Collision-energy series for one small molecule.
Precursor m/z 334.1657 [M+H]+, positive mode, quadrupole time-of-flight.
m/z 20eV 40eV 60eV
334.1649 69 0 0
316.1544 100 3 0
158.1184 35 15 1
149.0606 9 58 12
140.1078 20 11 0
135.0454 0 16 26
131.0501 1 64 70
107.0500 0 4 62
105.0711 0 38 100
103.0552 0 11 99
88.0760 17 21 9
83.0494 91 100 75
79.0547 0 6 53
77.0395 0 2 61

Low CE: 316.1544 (C18H22NO4+) most intense. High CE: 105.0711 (C8H9+) most intense.
What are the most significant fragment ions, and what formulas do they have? 316.1544 C18H22NO4+; 158.1184 C8H16NO2+; 149.0606 C9H9O2+; 140.1078 C8H14NO+; 135.0454 C8H7O2+; 131.0501 C9H7O+; 107.0500 C7H7O+; 105.0711 C8H9+
Molecular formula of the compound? C18H23NO5
Molecular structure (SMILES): CC1CN(C(=O)CCc2ccc(C(=O)O)cc2)CC2(CCOC2)O1
Library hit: 4-(3-{7-methyl-2,6-dioxa-9-azaspiro[4.5]decan-9-yl}-3-oxopropyl)benzoic acid
